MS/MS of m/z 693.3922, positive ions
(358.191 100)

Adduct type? [2M+Na]+
Neutral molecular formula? C18H26FN3O2
double_bond_equivalents: 7
Instrument: Bruker timsTOF Pro 2
Which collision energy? 40 eV
CCS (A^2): 260.8
